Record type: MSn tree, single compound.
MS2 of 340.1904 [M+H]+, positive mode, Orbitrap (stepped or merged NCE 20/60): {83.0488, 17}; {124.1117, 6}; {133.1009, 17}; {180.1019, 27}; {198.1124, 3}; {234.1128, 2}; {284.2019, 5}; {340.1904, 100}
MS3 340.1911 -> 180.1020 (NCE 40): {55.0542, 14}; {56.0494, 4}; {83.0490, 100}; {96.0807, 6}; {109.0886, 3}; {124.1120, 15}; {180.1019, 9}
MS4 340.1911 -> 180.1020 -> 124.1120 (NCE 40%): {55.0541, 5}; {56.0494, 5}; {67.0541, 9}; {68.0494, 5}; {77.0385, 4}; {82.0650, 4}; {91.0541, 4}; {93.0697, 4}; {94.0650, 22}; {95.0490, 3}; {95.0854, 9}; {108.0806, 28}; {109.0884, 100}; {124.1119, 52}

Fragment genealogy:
C21H26NO3+ -(C11H12O)-> C10H14NO2+ -(C2O2)-> C8H14N+
FORMULA: C21H25NO3
CLASS: Quinolines and derivatives / Phenylquinolines
SMILES: Cc1cc(C)c(-c2c(O)c3c(n(C)c2=O)CC(C)(C)CC3=O)c(C)c1
